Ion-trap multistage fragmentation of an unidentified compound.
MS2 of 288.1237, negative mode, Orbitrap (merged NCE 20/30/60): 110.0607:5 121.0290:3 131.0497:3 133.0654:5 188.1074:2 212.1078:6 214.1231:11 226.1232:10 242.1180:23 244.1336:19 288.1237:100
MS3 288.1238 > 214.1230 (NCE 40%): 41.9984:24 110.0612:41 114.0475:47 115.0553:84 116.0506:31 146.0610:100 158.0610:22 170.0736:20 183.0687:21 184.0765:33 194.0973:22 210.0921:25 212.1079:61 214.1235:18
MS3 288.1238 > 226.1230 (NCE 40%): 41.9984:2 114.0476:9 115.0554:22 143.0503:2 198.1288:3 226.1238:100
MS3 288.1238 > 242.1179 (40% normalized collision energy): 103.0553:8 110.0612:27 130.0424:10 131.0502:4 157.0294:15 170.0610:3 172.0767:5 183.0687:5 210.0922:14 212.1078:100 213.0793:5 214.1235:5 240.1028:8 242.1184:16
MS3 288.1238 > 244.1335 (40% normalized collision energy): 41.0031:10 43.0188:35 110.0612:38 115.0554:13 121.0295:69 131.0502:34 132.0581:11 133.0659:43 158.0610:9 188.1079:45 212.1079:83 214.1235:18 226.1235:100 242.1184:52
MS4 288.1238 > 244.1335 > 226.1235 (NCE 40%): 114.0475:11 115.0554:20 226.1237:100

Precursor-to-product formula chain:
C16H18NO4- -(C2H2O3)-> C14H16NO-
C16H18NO4- -(CH2O3)-> C15H16NO-
C16H18NO4- -(CH2O2)-> C15H16NO2-
C16H18NO4- -(CO2)-> C15H18NO2- -(H2O)-> C15H16NO-
Q: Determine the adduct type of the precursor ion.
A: [M-H]-
Q: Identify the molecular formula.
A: C16H19NO4
Q: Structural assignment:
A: C1COCc2c1cccc2C(=O)N1CCCCC1C(=O)O
